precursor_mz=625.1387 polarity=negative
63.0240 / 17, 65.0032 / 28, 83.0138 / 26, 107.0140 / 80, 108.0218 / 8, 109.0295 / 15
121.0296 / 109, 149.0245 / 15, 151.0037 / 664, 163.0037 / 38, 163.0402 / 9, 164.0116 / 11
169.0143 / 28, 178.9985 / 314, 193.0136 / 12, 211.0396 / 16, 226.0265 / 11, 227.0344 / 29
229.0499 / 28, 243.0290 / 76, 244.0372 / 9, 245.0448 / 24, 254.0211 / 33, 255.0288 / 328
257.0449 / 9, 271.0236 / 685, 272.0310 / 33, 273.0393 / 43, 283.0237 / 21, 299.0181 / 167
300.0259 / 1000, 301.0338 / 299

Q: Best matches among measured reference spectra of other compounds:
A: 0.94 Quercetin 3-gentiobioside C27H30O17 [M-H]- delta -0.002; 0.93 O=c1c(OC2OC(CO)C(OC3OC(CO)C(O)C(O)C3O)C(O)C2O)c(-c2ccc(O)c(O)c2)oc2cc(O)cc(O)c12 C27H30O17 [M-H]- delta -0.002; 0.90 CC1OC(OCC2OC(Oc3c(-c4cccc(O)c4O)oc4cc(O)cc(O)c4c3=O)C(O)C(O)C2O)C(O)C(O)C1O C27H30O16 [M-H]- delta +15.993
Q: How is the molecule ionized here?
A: [M-H]-
Q: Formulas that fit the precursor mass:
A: C35H31ClN2O3S2 (-0.8 ppm), C43H27ClOS (-1.8 ppm), C27H30O17 (-3.7 ppm); 559 CHNOPSFCl formulas within 5 ppm
Q: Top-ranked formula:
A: C27H30O17
Q: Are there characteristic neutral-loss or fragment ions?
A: 151.0037 = flavonoid A-ring RDA ion (1,3A-)
Q: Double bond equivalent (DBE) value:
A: 13
Q: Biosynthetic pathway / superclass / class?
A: Shikimates and Phenylpropanoids / Flavonoids / Flavonols
Q: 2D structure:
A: O=c1c(OC2OC(CO)C(O)C(O)C2O)c(-c2ccc(OC3OC(CO)C(O)C(O)C3O)c(O)c2)oc2cc(O)cc(O)c12
Q: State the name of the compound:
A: Quercetin 3,4'-diglucoside
Q: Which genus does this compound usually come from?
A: Allium
Q: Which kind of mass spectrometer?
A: Orbitrap ID-X
Q: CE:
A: NCE 60
